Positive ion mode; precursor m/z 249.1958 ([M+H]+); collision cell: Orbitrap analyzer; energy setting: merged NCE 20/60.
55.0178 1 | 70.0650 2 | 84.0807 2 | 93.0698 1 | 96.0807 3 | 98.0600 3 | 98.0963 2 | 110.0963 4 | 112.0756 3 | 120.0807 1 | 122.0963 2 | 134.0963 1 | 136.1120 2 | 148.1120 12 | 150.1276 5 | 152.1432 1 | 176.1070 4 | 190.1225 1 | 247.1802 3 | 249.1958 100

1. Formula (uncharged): C15H24N2O
2. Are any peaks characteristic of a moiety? 84.0807 = tetrahydropyridinium (piperidine type)
3. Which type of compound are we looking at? Alkaloids and derivatives > Lupin alkaloids > Matrine alkaloids
4. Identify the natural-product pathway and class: Alkaloids > Lysine alkaloids
5. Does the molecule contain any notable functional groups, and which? lactam, tertiary amine, piperidine
6. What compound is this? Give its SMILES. O=C1CCCC2C3CCCN4CCCC(CN12)C34
